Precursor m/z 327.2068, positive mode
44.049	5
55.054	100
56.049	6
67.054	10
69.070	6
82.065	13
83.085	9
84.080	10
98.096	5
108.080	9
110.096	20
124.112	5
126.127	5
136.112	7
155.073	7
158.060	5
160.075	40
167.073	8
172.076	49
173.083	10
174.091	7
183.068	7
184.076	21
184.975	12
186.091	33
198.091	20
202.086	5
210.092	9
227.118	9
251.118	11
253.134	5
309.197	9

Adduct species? [M+H]+
Theoretical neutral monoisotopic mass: 326.1994
Candidate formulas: C20H26N2O2 (+0.3 ppm), C12H28ClFN6O (-0.6 ppm), C17H30ClF3 (+2.2 ppm), C15H29F3N2S (-2.5 ppm), C15H26F4N2O (+4.3 ppm); 13 CHNOPSFCl formulas within 5 ppm
So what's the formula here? C20H26N2O2
Report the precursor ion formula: C20H27N2O2+
Key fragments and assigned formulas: 172.076 C11H10NO+; 160.075 C10H10NO+; 55.054 C4H7+
Which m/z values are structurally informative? 84.080 = tetrahydropyridinium (piperidine type)
Note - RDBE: 9
Into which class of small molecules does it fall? Alkaloids and derivatives > Cinchona alkaloids
Biosynthetic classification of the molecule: Alkaloids / Tryptophan alkaloids
Can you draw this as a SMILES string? c1cc(OC)cc2c(C(O)C3CC4CCN3CC4CC)ccnc12
Name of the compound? Hydroquinine
Family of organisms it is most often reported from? Rubiaceae
MS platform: Orbitrap ID-X
Collision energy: 60% (normalized)
